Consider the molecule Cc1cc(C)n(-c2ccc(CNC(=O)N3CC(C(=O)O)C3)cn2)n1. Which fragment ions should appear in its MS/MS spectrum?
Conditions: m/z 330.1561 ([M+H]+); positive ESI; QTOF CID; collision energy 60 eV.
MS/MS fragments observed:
- big peaks [>30%]: 133.0400 [C7H5N2O+], 143.0737, 144.0813, 145.0785, 146.0848, 159.0933, 185.0719, 186.0787, 187.1104, 229.1091 [C12H13N4O+]
- mid-size peaks [5-30%]: 105.0450 [C6H5N2+], 106.0289, 118.0652, 130.0655, 131.0609, 142.0657, 161.0717 [C9H9N2O+], 172.0875 [C10H10N3+], 186.1031 [C11H12N3+], 188.0822 [C10H10N3O+]
